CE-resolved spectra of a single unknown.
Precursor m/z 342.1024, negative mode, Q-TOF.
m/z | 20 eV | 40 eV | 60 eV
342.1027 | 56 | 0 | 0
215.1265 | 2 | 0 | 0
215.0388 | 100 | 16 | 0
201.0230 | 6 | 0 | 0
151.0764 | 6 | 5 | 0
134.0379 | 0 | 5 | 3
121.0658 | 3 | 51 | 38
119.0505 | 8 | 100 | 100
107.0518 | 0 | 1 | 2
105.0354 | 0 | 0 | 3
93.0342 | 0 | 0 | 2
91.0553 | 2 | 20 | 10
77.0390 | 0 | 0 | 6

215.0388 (C9H11O4S-) dominates at low energy and 119.0505 (C8H7O-) at high energy.
Precursor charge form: [M-H]-. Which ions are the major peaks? 215.0388 C9H11O4S-; 121.0658 C8H9O-; 119.0505 C8H7O-; 91.0553 C7H7-. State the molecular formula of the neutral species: C15H21NO6S. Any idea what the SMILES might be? COCc1ccc(OC)c(S(=O)(=O)N2CCCCC2C(=O)O)c1. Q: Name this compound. 1-[2-methoxy-5-(methoxymethyl)benzenesulfonyl]piperidine-2-carboxylic acid.
